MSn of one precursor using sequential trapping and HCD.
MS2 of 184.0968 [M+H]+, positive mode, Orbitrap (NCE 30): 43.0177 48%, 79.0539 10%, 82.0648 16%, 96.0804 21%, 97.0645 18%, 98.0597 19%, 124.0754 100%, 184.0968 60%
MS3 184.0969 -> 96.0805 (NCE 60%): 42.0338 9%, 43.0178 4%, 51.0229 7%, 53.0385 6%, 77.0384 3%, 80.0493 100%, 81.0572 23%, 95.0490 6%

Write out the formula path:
C9H14NO3+ -(C3H4O3)-> C6H10N+
Formula	C9H13NO3
Smiles	Cc1noc(C)c1C(C)CC(=O)O
